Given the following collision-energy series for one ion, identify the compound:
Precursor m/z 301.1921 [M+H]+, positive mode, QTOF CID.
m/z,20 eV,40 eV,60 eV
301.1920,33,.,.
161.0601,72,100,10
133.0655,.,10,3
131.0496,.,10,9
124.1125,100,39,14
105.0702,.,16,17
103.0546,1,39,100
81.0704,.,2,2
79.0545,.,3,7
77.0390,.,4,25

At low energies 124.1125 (C8H14N+) dominates the spectrum; 103.0546 (C8H7+) does so at high energies.
{"formula": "C18H24N2O2", "smiles": "NC1CC12CCC(NC(=O)c1cccc3c1CCOC3)CC2"}
